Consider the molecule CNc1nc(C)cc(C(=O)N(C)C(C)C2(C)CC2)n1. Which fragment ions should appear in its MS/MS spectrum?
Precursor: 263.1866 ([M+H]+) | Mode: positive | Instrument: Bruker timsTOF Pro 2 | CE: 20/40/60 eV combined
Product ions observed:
**over 30%** 95.0607 [C5H7N2+] 122.0718 [C6H8N3+] 181.1091 [C8H13N4O+] 263.1872 [C14H23N4O+]
**5 to 30%** 81.0452 124.0876 [C6H10N3+] 163.0986 [C8H11N4+]
CCS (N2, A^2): 170.4
